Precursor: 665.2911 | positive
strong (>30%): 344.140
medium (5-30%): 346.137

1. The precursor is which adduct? [2M+Na]+
2. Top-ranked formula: C16H23N3O2S
3. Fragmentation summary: 344.140 C16H23N3NaO2S+
4. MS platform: Bruker timsTOF Pro 2
5. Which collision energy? 20 eV
6. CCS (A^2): 246.3
